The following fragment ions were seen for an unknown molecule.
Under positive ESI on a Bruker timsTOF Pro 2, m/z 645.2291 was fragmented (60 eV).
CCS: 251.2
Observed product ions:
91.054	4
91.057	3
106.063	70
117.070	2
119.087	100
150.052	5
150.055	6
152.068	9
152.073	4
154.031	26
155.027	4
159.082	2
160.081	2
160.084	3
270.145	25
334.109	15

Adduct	[2M+Na]+
Formula	C15H21NO4S
Smiles	C(C)c1ccc(CS(=O)(=O)N2CCCCC2C(=O)O)cc1
Name	(2S)-1-[(4-ethylphenyl)methanesulfonyl]piperidine-2-carboxylic acid
